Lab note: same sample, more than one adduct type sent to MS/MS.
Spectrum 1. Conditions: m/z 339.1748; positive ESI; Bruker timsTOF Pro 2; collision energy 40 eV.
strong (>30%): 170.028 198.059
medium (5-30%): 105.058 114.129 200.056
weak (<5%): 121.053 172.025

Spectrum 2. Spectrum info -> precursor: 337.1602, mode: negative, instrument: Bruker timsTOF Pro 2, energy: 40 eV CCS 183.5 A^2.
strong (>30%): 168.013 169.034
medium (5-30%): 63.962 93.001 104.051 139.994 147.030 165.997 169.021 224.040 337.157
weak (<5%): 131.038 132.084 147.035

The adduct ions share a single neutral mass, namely 338.1675 from 339.1748 as [M+H]+, 338.1675 from 337.1602 as [M-H]-.
formula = C17H26N2O3S
fragments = from the [M-H]- precursor, 224.040 C10H10NO3S-; 169.034 C8H9O2S-; 169.021 C7H7NO2S-; 168.013 C7H6NO2S-; 139.994 C6H4O2S-
smiles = CCS(=O)(=O)c1ccc(NCC(=O)N2CCCCCCC2)cc1
